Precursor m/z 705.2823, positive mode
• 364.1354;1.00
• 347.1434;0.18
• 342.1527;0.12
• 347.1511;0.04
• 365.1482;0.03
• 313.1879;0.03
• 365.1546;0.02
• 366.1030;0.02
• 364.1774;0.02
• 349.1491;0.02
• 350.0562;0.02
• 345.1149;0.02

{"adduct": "[2M+Na]+", "neutral_mass": "341.1463", "formula": "C15H18F3N5O", "fragments": "364.1354 C15H18F3N5NaO+", "instrument": "Bruker timsTOF Pro 2", "collision_energy": "20 eV", "ccs": "245.6"}
